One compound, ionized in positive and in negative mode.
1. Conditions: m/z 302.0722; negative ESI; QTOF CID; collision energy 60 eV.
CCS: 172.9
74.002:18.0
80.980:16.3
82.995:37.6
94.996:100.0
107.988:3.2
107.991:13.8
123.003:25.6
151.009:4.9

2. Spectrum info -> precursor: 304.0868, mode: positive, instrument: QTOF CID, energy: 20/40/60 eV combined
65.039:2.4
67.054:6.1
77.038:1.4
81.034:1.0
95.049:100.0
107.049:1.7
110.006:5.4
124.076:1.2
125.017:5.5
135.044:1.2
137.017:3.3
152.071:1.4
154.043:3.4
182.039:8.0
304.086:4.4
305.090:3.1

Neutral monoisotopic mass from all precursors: 303.0795 from 302.0722 as [M-H]-; 303.0795 from 304.0868 as [M+H]+.
{"formula": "C13H13N5O2S", "fragments": "from the [M+H]+ precursor, 95.049 C6H7O+, 67.054 C5H7+", "smiles": "CC(NC(=O)Cn1nnc(-c2cccs2)n1)c1ccco1"}
